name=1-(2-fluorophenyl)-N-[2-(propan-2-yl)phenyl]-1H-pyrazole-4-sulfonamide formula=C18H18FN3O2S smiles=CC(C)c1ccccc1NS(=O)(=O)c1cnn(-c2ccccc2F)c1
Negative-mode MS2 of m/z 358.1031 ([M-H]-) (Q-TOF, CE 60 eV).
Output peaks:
110.0409	92
118.0306	21
133.0336	37
134.0409	28
139.0310	72
140.0392	23
141.0458	179	C9H5N2-
159.0362	999	C9H4FN2-
161.0551	20
231.0919	37
CCS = 185.5
